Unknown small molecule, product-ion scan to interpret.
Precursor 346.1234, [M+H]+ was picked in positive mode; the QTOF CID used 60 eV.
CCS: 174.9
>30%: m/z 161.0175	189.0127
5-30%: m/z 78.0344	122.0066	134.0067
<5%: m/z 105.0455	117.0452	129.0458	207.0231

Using [M+H]+, the arithmetic 346.1234 - 1.0073 gives 345.1161 Da for M.
Candidates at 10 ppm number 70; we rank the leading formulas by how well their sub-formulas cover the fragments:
C17H19N3O3S +4.1 ppm, 100%
C10H19F3N5O3P -4.7 ppm, 88%
C16H21ClFNO4 +5.2 ppm, 82%
C15H21FNO5P +5.8 ppm, 82%
C11H18F3N3O6 +3.9 ppm, 79%
Scoring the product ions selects C17H19N3O3S (mass error +4.1 ppm, RDBE 10).
Observed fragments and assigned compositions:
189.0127 C9H5N2OS+, loss of C8H15NO2
161.0175 C8H5N2S+, loss of C9H15NO3
78.0344 C5H4N+, loss of C12H16N2O3S
Each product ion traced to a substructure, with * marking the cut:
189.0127 *C(=O)c1csc(-c2ccccn2)n1
161.0175 *c1csc(-c2ccccn2)n1
78.0344 *c1ccccn1
This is ethyl 2-methyl-1-[2-(pyridin-2-yl)-1,3-thiazole-4-carbonyl]pyrrolidine-2-carboxylate (C17H19N3O3S): CCOC(=O)C1(C)CCCN1C(=O)c1csc(-c2ccccn2)n1
